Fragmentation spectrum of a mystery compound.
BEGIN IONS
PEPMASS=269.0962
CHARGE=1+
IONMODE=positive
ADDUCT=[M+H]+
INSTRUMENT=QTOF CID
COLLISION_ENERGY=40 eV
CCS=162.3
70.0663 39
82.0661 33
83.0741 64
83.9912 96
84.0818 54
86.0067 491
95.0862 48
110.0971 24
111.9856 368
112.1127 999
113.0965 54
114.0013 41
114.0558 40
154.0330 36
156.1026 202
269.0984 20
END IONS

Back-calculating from [M+H]+, 269.0962 - 1.0073 yields a neutral mass of 268.0889 Da.
29 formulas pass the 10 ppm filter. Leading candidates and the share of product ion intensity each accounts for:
C9H17FN2O4S -1.4 ppm, 80%
C12H16N2O3S +2.8 ppm, 96%
C7H17ClN6OS +6.0 ppm, 71%
C9H20N2O3S2 -9.7 ppm, 75%
Selected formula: C12H16N2O3S (error +2.8 ppm, RDBE 6).
Fragment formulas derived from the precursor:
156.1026 C8H14NO2+, loss of C4H3NOS
112.1127 C7H14N+, loss of C5H3NO3S
111.9856 C4H2NOS+, loss of C8H15NO2
86.0067 C3H4NS+, loss of C9H13NO3
84.0818 C5H10N+, loss of C7H7NO3S
83.9912 C3H2NS+, loss of C9H15NO3
83.0741 C5H9N+, loss of C7H8NO3S
Fragmentation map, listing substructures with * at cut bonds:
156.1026 *N1CCCC1(CCC)C(=O)O
112.1127 *N1CCCC1(*)CCC
111.9856 *C(=O)c1cncs1
86.0067 *c1cncs1
The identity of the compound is CCCC1(C(=O)O)CCCN1C(=O)c1cncs1, formula C12H16N2O3S.
